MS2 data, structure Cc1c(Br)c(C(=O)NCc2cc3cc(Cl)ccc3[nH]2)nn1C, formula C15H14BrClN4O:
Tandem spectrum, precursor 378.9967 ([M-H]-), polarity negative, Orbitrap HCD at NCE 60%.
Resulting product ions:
<pre>
41.9980, 100
78.9182, 36
150.0107, 13
</pre>
